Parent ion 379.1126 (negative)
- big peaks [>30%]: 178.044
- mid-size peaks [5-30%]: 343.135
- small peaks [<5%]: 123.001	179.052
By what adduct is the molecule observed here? [M+Cl]-
Deduce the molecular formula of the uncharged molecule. C16H20N6OS
What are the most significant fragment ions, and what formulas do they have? 343.135 C16H19N6OS-, 178.044 C8H8N3S-
Loss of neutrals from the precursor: ClH (hydrogen chloride) to 343.135
Which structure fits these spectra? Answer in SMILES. CCc1nc(NCc2nnc(C3CCOCC3)[nH]2)c2ccsc2n1
What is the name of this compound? 2-ethyl-N-{[5-(oxan-4-yl)-4H-1,2,4-triazol-3-yl]methyl}thieno[2,3-d]pyrimidin-4-amine
MS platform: Bruker timsTOF Pro 2
CE: 40 eV
CCS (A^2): 198.3
